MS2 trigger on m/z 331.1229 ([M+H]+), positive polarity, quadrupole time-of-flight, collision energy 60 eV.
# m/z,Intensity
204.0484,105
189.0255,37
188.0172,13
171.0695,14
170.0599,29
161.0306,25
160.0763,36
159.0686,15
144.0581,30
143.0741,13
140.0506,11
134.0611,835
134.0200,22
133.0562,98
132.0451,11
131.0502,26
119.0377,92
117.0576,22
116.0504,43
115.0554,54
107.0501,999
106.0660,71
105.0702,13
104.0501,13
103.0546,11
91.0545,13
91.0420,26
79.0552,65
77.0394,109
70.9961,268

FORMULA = C16H18N4O2S
FRAGMENTS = 204.0484 C11H10NOS+; 107.0501 C7H7O+; 77.0394 C6H5+
RDBE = 10
GROUPS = methoxy, tertiary amine, benzene ring, thiazole
SMILES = COc1ccccc1-c1nc(CN(C)Cc2noc(C)n2)cs1
